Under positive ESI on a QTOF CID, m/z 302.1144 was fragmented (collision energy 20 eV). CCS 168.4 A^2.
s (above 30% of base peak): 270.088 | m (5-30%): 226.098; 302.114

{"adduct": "[M+H]+", "formula": "C15H15N3O4", "smiles": "COC(=O)c1ncccc1NC(=O)c1noc2c1CCCC2"}
